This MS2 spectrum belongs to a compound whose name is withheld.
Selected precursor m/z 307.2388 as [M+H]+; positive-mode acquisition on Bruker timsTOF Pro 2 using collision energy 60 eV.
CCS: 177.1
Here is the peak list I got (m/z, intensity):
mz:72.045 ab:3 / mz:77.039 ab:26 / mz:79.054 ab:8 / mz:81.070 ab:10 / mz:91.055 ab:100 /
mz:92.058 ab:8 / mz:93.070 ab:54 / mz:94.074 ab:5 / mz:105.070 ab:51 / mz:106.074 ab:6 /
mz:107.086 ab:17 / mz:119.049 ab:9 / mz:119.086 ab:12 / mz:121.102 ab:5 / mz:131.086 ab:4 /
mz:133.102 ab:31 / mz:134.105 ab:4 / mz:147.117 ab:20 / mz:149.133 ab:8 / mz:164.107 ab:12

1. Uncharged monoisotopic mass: 306.2307
2. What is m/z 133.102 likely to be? C10H13+
3. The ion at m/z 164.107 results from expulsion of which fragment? C8H17NO
4. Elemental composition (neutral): C18H30N2O2
5. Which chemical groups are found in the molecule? amide
6. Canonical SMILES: CCNC(=O)CC12CC3CC(C1)CC(CC(=O)NCC)(C3)C2
